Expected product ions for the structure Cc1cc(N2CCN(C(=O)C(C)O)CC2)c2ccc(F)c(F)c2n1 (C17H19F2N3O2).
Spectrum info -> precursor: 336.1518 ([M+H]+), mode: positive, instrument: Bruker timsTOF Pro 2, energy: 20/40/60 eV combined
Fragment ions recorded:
mz,intensity,formula
98.0609,3,C5H8NO+
142.0869,3,C7H12NO2+
179.0546,7,C10H7F2N+
180.0622,5,C10H8F2N+
193.0704,14,
195.0740,6,C10H9F2N2+
207.0735,15,C11H9F2N2+
221.0890,29,C12H11F2N2+
264.1312,23,C14H16F2N3+
292.1259,9,C15H16F2N3O+
336.1525,100,C17H20F2N3O2+
Ion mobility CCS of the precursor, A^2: 174.9
